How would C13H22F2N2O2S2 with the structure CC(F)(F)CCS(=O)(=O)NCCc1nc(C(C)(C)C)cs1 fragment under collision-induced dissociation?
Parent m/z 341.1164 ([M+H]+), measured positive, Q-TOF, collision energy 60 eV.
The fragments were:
140.053, 100 | 152.053, 69 | 153.061, 66 | 155.077, 58 | 168.084, 56 | 138.038, 17 | 112.022, 13 | 99.027, 10 | 73.045, 9 | 100.023, 7 | 126.038, 6
